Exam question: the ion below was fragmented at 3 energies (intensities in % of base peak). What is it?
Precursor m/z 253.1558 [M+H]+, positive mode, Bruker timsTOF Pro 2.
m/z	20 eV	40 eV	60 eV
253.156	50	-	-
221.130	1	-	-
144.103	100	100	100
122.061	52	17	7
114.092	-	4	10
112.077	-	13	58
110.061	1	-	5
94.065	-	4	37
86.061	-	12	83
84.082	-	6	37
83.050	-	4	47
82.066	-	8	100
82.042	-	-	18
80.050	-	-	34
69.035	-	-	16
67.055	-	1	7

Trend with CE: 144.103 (C7H14NO2+) dominant early, 82.066 (C5H8N+) dominant late.
Fragments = 144.103 C7H14NO2+, 122.061 C7H8NO+, 112.077 C6H10NO+, 94.065 C6H8N+, 86.061 C4H8NO+, 84.082 C5H10N+, 83.050 C5H7O+, 82.066 C5H8N+
Formula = C13H20N2O3
Smiles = COC1CC(CO)N(Cc2ncc(C3CC3)o2)C1
